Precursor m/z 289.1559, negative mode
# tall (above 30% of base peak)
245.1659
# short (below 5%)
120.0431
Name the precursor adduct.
[M-H]-
Give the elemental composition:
C16H22N2O3
RDBE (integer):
7
Name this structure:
4-[(6,6-dimethylazepan-4-yl)carbamoyl]benzoic acid
Identify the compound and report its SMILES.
C1(C)(C)CNCCC(NC(=O)c2ccc(C(=O)O)cc2)C1
Instrument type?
Bruker timsTOF Pro 2
Which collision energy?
40 eV
Collision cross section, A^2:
197.6
